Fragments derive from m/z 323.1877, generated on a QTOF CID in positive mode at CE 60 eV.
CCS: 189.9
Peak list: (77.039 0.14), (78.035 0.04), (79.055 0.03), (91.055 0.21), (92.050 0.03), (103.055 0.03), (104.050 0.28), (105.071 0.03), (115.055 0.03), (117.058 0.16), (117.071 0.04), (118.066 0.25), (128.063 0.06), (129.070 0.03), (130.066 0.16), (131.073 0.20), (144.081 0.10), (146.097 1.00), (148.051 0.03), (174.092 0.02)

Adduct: [M+H]+
Formula: C19H22N4O
Groups: amide; aniline nitrogen; benzene ring; pyrrolidine; pyrimidine
Smiles: O=C(Nc1cnc(CC2CC2)nc1)c1cccc(N2CCCC2)c1
